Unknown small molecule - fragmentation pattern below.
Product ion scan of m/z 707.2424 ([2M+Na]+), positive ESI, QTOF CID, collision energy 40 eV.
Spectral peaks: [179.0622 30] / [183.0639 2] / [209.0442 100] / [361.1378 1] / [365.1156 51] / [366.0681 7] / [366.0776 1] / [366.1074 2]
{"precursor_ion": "C32H36N12NaO2S2+", "formula": "C16H18N6OS", "smiles": "CCc1cnc(CCNC(=O)Nc2ccc(-n3cccn3)nc2)s1"}
